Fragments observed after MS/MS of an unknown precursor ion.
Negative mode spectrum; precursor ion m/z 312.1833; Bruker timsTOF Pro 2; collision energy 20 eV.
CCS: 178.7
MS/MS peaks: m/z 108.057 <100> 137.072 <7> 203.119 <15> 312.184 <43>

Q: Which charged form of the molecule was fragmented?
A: [M-H]-
Q: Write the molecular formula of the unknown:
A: C17H23N5O
Q: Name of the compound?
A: 4-cyclopropyl-1-{[(2S)-1-(3,5-dimethyl-1H-pyrrole-2-carbonyl)pyrrolidin-2-yl]methyl}-1H-1,2,3-triazole
Q: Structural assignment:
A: Cc1cc(C)c(C(=O)N2CCCC2Cn2cc(C3CC3)nn2)[nH]1
